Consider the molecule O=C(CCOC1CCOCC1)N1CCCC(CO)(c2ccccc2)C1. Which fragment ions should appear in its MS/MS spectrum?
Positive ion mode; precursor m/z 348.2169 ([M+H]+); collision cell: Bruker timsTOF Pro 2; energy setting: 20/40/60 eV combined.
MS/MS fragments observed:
INTENSE	91.0546 [C7H7+]; 174.1280 [C12H16N+]; 246.1492 [C15H20NO2+]; 264.1598 [C15H22NO3+]; 276.1597 [C16H22NO3+]; 348.2174 [C20H30NO4+]
MODERATE	129.0702 [C10H9+]; 204.1386 [C13H18NO+]
CCS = 186.9
